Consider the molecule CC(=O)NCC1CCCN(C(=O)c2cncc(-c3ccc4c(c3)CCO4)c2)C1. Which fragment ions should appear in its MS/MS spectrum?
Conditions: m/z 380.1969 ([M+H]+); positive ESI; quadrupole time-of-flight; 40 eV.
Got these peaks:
[380.1994, 28][C22H26N3O3+] [338.1874, 93][C20H24N3O2+] [321.1601, 30][C20H21N2O2+] [242.0819, 21] [224.0714, 1000][C14H10NO2+] [196.0763, 933][C13H10NO+] [168.0815, 80][C12H10N+] [167.0738, 50][C12H9N+] [98.0969, 47][C6H12N+]
CCS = 198.9
